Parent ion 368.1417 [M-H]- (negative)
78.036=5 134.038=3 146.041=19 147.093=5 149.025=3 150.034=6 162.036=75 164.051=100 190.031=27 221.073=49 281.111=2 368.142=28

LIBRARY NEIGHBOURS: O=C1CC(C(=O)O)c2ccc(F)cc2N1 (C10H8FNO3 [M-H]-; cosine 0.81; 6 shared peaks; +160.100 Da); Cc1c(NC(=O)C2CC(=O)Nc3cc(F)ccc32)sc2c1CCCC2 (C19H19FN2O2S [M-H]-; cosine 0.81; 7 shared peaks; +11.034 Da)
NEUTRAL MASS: 369.1489
CANDIDATE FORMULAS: C20H20FN3O3 (+0.3 ppm), C11H25FN7O2PS (-6.0 ppm), C20H20F5N (-7.1 ppm), C16H16FN9O (+7.6 ppm); 76 CHNOPSFCl formulas within 10 ppm
FORMULA: C20H20FN3O3
FRAGMENTS: 221.073 C11H10FN2O2-; 190.031 C10H5FNO2-; 162.036 C9H5FNO-
SMILES: CN(C(=O)C1CC(=O)Nc2cc(F)ccc21)C1CCOC1c1cccnc1
INSTRUMENT: Bruker timsTOF Pro 2
COLLISION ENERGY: 40 eV
CCS: 176.5
